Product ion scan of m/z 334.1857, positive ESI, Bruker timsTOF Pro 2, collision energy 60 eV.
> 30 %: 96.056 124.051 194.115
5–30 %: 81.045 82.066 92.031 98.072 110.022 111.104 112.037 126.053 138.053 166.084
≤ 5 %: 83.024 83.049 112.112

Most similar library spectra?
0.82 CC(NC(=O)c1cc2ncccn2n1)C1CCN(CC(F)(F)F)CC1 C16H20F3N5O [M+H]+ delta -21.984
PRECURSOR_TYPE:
[M+H]+
What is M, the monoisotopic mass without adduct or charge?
333.1776
Which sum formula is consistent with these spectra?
C14H22F3N5O
Assigned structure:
Cn1ccc(NC(=O)NCCC2CCN(CC(F)(F)F)CC2)n1
